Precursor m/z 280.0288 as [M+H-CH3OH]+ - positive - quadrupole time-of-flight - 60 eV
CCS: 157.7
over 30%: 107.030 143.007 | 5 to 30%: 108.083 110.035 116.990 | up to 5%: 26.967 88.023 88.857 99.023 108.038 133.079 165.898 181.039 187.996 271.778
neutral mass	311.0473
candidate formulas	C13H11ClFN3O3 (+1.4 ppm), C10H17NO6S2 (-6.4 ppm), C11H8ClF2N7 (-6.6 ppm), C8H17ClF2NO5P (-7.6 ppm), C6H16ClF2N5OS2 (+7.9 ppm); 69 CHNOPSFCl formulas within 10 ppm
formula	C13H11ClFN3O3
precursor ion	C12H8ClFN3O2+
smiles	COC(=O)c1n[nH]cc1NC(=O)Cc1c(F)cccc1Cl
